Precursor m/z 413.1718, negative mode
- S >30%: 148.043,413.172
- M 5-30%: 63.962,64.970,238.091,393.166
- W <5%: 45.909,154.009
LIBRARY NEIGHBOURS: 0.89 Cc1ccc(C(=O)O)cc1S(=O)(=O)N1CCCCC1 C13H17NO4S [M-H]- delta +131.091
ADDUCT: [M-H]-
CANDIDATE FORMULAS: C20H28F2N2O3S (+0.5 ppm), C16H32Cl2N4O4 (-2.4 ppm), C23H22N6O2 (-3.3 ppm); 63 CHNOPSFCl formulas within 5 ppm
FORMULA: C20H28F2N2O3S
FRAGMENTS: 393.166 C20H26FN2O3S-, 238.091 C12H16NO2S-, 148.043 C5H10NO2S-, 64.970 HO2S-, 63.962 O2S-
RDBE: 7
SMILES: c1c(S(=O)(=O)N2CCCCC2)ccc(C)c1C(=O)NCC1CCC(F)(F)CC1
INSTRUMENT: Orbitrap ID-X
COLLISION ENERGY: stepped or merged NCE 20/45/60
